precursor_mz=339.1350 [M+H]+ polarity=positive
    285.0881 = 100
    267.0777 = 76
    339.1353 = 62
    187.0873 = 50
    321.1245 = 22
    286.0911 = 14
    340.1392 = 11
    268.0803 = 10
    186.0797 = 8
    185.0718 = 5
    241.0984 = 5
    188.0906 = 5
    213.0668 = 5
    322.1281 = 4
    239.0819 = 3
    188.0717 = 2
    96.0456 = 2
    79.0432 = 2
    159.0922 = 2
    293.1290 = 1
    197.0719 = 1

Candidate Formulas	C16H19FN2O5 (-0.2 ppm), C12H23F4O4P (+2.1 ppm), C19H18N2O4 (+3.2 ppm); 68 CHNOPSFCl formulas within 10 ppm
Formula	C19H18N2O4
Fragments	321.1245 C19H17N2O3+; 285.0881 C15H13N2O4+; 267.0777 C15H11N2O3+; 241.0984 C14H13N2O2+; 213.0668 C12H9N2O2+; 187.0873 C11H11N2O+; 186.0797 C11H10N2O+; 185.0718 C11H9N2O+
Groups	carboxylic acid, amide, benzene ring, pyridine
Smiles	O=C(O)C1CC=CCC1C(=O)Nc1ccc(Oc2ccncc2)cc1
Instrument	Bruker timsTOF Pro 2
Collision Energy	40 eV
Ccs	192.2
